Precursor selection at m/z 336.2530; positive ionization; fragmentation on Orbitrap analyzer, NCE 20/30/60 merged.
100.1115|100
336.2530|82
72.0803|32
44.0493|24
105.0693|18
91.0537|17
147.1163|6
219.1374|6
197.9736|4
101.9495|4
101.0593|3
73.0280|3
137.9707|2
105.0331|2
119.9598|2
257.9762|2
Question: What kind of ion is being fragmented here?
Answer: [M+H]+
Question: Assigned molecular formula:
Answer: C20H33NO3
Question: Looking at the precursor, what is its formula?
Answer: C20H34NO3+
Question: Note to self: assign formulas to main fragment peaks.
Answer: 100.1115 C6H14N+, 72.0803 C4H10N+, 44.0493 C2H6N+
Question: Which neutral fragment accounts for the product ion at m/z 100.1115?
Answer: C14H20O3
Question: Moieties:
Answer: ester; tertiary amine; benzene ring
Question: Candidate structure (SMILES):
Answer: CCN(CC)CCOCCOC(=O)C(CC)(CC)c1ccccc1
Question: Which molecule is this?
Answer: Oxeladin
